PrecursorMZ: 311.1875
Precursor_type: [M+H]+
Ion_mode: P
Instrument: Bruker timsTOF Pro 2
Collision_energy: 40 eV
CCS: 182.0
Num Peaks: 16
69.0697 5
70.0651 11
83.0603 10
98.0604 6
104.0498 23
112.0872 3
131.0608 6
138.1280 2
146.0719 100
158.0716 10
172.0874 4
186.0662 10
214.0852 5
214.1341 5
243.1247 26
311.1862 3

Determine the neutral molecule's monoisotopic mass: 310.1794. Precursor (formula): C18H23N4O+. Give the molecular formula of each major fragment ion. 243.1247 C13H15N4O+; 186.0662 C10H8N3O+; 146.0719 C8H8N3+; 104.0498 C7H6N+; 70.0651 C4H8N+. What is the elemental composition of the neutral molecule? C18H22N4O. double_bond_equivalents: 10. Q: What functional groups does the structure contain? amide; benzene ring. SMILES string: CC(C1CC1)N(C(=O)Cn1cnc(-c2ccccc2)n1)C1CC1.
